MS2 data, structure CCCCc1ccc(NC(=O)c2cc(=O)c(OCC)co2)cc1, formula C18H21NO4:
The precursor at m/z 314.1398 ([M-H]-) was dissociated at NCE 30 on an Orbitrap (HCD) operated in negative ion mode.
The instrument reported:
strong (>30%): 110.0003 [C5H2O3-] 139.0392 [C7H7O3-]
medium (5-30%): 82.0054 [C4H2O2-]
weak (<5%): 314.1389 [C18H20NO4-]
